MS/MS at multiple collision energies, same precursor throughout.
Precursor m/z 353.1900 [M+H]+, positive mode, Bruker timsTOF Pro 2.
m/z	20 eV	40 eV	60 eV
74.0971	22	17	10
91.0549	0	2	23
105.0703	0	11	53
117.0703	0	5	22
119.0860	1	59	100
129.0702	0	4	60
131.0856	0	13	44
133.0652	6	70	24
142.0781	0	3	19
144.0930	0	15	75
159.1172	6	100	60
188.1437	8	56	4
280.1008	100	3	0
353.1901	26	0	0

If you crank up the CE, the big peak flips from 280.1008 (C14H18NO3S+) to 119.0860 (C9H11+).
1. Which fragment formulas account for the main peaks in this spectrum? 280.1008 C14H18NO3S+, 188.1437 C13H18N+, 159.1172 C12H15+, 144.0930 C11H12+, 142.0781 C11H10+, 131.0856 C10H11+, 129.0702 C10H9+, 119.0860 C9H11+
2. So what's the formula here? C18H28N2O3S
3. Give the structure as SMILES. CCN(CC)S(=O)(=O)CC(=O)N1CCC(c2ccc(C)cc2C)C1
